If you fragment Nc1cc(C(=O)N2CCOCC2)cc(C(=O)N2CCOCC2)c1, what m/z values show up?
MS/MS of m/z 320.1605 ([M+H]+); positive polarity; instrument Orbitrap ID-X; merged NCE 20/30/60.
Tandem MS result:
70.0283[34]
106.0646[32]
118.0282[38]
120.0440[58]
134.0595[47]
148.0389[94]
161.0705[97]
175.0862[32]
177.1019[91]
205.0967[56]
233.0919[999]
320.1605[324]
